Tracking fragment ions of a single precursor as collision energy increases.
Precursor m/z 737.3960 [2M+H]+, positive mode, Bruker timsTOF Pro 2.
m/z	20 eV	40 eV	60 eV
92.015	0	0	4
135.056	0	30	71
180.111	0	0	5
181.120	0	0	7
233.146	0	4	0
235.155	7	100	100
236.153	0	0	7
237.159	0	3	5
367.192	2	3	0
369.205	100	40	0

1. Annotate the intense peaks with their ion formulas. 235.155 C12H19N4O+; 135.056 C7H7N2O+
2. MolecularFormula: C19H24N6O2
3. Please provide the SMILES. Cc1ccc(NC(=O)N2CCOC(c3ccnc(N4CCCC4)n3)C2)cn1
